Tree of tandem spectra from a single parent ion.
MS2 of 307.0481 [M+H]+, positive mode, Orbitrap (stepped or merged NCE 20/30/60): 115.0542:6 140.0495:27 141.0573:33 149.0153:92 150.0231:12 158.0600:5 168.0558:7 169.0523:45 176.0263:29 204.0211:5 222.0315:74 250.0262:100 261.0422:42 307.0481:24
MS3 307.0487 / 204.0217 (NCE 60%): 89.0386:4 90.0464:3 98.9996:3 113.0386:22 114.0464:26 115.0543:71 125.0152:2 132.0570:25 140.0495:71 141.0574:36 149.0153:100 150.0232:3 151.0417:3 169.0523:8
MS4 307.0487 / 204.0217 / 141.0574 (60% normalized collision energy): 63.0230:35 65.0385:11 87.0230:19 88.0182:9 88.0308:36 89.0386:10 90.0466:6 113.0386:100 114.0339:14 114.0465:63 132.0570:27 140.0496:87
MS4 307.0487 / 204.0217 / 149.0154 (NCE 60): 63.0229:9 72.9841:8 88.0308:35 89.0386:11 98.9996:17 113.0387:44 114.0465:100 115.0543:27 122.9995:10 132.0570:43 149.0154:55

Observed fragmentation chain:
C14H12ClN2O4+, minus C3H5NO3 gives C11H7ClNO+, minus CClO gives C10H7N+
C14H12ClN2O4+, minus C3H5NO3 gives C11H7ClNO+, minus C2HNO gives C9H6Cl+
Candidate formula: C14H11ClN2O4
Based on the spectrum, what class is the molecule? Amino acids, peptides, and analogues
Identify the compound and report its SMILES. O=C(O)CNC(=O)c1ncc(-c2cccc(Cl)c2)cc1O
Library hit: Vadadustat
